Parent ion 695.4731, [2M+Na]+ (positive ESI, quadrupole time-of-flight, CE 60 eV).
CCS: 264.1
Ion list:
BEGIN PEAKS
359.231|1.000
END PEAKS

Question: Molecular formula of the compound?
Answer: C19H32N2O3
Question: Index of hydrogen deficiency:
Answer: 5
